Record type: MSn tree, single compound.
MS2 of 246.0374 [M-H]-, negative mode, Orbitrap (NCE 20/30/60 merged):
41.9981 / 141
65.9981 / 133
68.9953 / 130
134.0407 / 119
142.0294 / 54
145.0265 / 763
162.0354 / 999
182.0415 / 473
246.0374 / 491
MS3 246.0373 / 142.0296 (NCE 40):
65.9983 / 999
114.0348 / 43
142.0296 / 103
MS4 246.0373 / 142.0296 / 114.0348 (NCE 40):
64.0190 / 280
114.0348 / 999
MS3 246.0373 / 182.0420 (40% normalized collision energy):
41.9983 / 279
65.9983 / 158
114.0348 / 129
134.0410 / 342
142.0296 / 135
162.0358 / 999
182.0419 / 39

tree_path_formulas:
C10H7F3NO3-, minus CH3F3O2 gives C9H4NO-, minus CO gives C8H4N-
C10H7F3NO3-, minus CHFO2 gives C9H6F2NO-
FORMULA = C10H8F3NO3
SMILES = O=C(O)CNC(=O)c1ccccc1C(F)(F)F
